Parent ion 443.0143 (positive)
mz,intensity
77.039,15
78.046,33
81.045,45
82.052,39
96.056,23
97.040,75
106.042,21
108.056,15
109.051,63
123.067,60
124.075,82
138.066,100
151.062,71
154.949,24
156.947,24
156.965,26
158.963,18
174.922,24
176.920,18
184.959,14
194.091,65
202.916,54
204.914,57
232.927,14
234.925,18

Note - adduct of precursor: [M+H]+
Formula: C14H15BrN6O4S
How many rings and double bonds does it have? 10
Functional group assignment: methoxy; sulfonamide; benzene ring; aryl bromide
Q: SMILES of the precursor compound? COc1ccc(Br)cc1S(=O)(=O)Nc1nnn(Cc2noc(C)n2)c1C
MS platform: Bruker timsTOF Pro 2
Collision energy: 40 eV
Collision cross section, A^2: 191.0
